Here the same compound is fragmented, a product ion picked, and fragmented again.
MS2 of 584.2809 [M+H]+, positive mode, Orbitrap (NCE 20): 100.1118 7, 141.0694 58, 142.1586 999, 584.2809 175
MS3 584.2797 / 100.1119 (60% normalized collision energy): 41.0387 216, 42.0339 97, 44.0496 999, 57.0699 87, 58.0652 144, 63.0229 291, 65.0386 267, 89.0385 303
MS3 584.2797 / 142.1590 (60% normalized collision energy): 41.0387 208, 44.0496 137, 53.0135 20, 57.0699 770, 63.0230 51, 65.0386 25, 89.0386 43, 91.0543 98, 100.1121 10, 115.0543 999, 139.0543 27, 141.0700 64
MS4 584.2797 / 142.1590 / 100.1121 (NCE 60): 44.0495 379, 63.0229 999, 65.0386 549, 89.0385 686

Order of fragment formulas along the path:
C33H44Cl2N3O2+, minus C27H30Cl2N2O2 gives C6H14N+
C33H44Cl2N3O2+, minus C24H24Cl2N2O2 gives C9H20N+, minus C3H6 gives C6H14N+
- Chemical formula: C33H43Cl2N3O2
- Annotated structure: CC(C)CN(CC(=O)N1CCN(CC(OCc2ccc3ccccc3c2)c2ccc(Cl)cc2Cl)CC1)CC(C)C
